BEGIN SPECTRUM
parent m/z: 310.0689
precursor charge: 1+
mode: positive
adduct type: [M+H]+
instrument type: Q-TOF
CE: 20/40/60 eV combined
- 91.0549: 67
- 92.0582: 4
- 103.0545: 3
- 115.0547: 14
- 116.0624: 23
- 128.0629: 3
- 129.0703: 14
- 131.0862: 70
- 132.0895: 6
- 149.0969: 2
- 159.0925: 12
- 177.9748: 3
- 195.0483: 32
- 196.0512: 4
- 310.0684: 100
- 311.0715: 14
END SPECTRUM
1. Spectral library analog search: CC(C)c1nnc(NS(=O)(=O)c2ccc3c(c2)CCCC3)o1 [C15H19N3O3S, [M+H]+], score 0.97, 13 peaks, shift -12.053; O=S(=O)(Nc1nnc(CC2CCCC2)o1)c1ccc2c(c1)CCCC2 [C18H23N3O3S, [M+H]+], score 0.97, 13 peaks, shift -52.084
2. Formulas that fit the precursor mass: C7H12ClF4N5O2 (+0.2 ppm), C10H8FN7O4 (-1.8 ppm), C13H15N3O2S2 (+3.4 ppm), C13H10ClF2N5 (+7.6 ppm); 69 CHNOPSFCl formulas within 10 ppm
3. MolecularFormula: C13H15N3O2S2
4. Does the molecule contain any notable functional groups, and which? sulfonamide; benzene ring
5. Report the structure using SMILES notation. C1CCCc2cc(S(=O)(=O)Nc3nnc(C)s3)ccc21
